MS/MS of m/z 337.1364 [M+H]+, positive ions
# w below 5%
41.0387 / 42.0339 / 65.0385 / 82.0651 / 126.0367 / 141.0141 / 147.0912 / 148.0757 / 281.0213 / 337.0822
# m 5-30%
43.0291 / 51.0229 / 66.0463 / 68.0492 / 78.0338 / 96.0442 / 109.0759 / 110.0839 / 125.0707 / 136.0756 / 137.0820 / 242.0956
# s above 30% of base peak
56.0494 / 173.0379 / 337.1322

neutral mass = 336.1296
formula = C20H20N2OS
smiles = CCN(C(=O)CCc1ccccc1)c1nc(-c2ccccc2)cs1
name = N-ethyl-3-phenyl-N-(4-phenyl-1,3-thiazol-2-yl)propanamide
instrument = Orbitrap ID-X, MSn scans merged into one pseudo-MS2
collision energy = NCE 20/30/40/60 merged
